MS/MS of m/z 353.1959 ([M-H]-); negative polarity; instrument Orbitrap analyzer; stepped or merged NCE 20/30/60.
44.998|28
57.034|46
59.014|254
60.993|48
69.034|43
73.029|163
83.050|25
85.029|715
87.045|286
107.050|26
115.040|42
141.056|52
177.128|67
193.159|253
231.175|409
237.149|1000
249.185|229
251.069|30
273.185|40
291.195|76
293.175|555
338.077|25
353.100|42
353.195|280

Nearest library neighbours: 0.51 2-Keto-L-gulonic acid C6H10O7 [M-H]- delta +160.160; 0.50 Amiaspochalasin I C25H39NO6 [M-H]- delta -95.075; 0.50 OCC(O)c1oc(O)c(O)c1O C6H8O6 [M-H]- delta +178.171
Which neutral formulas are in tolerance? C20H31FO2S (+0.8 ppm), C19H30O6 (-3.0 ppm), C15H32ClFN4S (+3.3 ppm), C15H27ClN8 (-4.4 ppm), C15H26N6O4 (+4.6 ppm); 18 CHNOPSFCl formulas within 5 ppm
Formula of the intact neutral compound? C19H30O6
Elemental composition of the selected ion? C19H29O6-
Is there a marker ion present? 59.014 = acetate or sugar cross-ring ion
Degrees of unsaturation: 5
Contained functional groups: carboxylic acid; ester; alcohol
Output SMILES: CC(=O)OC1C(O)C(C)(O)C(C=CC(=O)O)C2(C)CCCC(C)(C)C12
